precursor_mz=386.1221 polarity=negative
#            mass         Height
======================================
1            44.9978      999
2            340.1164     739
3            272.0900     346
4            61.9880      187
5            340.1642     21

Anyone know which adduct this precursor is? [M+HCOO]-. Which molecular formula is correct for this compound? C17H18F3NO3. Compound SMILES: CC(O)(CNC(=O)CCc1ccc(C(F)(F)F)cc1)c1ccco1. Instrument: Orbitrap ID-X. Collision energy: 20% (normalized).
